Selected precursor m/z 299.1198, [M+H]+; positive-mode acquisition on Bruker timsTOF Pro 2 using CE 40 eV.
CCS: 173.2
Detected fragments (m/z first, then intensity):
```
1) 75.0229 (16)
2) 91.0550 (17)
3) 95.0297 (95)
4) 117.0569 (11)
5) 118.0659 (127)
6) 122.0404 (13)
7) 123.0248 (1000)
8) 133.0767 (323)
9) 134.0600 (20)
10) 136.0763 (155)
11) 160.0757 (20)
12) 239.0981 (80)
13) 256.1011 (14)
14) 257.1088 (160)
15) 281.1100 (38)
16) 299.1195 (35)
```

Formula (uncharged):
C17H15FN2O2
Give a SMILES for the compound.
CC(=O)N1CCc2cc(NC(=O)c3ccccc3F)ccc21
